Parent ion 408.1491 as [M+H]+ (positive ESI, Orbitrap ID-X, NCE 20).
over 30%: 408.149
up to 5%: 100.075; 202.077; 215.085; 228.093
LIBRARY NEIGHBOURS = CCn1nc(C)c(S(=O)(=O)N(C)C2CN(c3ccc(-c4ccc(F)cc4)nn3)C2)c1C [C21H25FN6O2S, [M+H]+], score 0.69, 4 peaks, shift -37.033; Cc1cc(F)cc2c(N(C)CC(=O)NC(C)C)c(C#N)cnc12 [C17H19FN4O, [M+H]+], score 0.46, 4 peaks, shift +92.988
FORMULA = C18H22FN5O3S
FRAGMENTS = 202.077 C11H9FN3+
SMILES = CN(C1CN(c2ccc(-c3ccc(F)cc3)nn2)C1)S(=O)(=O)N1CCOCC1
